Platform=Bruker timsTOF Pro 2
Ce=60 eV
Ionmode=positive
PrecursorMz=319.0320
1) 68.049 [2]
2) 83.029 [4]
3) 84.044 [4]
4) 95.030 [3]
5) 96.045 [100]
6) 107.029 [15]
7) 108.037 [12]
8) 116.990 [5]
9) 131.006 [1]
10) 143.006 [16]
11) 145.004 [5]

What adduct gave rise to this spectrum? [M+H]+. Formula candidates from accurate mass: C12H9ClF6O (+0.4 ppm), C10H6ClF3N6O (+1.1 ppm), C12H12ClFN2O3S (+1.9 ppm), C11H12FN2O4PS (+2.5 ppm), C10H3FN8O4 (-4.4 ppm); 93 CHNOPSFCl formulas within 10 ppm. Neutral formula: C12H12ClFN2O3S. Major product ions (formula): 143.006 C7H5ClF+, 108.037 C7H5F+, 107.029 C7H4F+, 96.045 C5H6NO+, 95.030 C6H4F+, 84.044 C4H6NO+. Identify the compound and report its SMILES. c1(C)cc(S(=O)(=O)NCc2ncc(C)o2)c(Cl)cc1F.
